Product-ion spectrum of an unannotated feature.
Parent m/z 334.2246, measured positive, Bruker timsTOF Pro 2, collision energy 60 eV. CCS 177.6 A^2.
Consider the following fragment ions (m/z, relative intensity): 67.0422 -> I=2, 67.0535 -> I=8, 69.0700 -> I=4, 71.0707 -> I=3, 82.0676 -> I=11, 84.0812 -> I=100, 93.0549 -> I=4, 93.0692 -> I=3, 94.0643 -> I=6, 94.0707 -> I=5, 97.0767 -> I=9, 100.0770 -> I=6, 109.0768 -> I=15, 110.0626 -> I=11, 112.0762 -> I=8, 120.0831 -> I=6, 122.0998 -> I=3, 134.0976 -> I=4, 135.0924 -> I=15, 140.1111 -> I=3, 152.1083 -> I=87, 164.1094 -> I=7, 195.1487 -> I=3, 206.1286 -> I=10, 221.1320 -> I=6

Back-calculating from [M+H]+, 334.2246 - 1.0073 yields a neutral mass of 333.2173 Da.
Q: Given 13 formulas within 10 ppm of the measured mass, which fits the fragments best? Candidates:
C14H28FN5O3 -0.9 ppm, 86%
C17H27N5O2 +2.5 ppm, 87%
C12H25F2N9 -8.3 ppm, 83%
C15H26F3N5 +9.9 ppm, 81%
Result: C17H27N5O2 (+2.5 ppm, RDBE 7). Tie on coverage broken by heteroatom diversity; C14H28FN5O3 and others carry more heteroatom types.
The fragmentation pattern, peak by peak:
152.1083 C9H14NO+, loss of C8H14N4O
135.0924 C8H11N2+, loss of C9H17N3O2
112.0762 C6H10NO+, loss of C11H18N4O
110.0626 C6H8NO+, loss of C11H20N4O
109.0768 C6H9N2+, loss of C11H19N3O2
97.0767 C5H9N2+, loss of C12H19N3O2
84.0812 C5H10N+, loss of C12H18N4O2; tetrahydropyridinium (piperidine type)
82.0676 C5H8N+, loss of C12H20N4O2
67.0535 C5H7+, loss of C12H21N5O2
Rough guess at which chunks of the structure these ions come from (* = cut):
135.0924 *CC(*)Cn1nc(C)cc1C
109.0768 *Cn1nc(C)cc1C
97.0767 *n1nc(C)cc1C
Top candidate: 3-{2-[(3,5-dimethyl-1H-pyrazol-1-yl)methyl]pyrrolidine-1-carbonyl}piperidine-1-carboxamide, C17H27N5O2, SMILES Cc1cc(C)n(CC2CCCN2C(=O)C2CCCN(C(N)=O)C2)n1
